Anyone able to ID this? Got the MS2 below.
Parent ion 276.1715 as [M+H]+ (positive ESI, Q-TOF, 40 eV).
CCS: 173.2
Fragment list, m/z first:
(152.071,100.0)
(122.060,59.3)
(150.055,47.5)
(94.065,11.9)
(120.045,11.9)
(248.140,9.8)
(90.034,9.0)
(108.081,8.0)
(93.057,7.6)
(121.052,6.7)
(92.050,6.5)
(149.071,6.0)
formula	C15H21N3O2
smiles	COCc1cncc(C(=O)N2CC(N)C3(CCC3)C2)c1
name	6-[5-(methoxymethyl)pyridine-3-carbonyl]-6-azaspiro[3.4]octan-8-amine
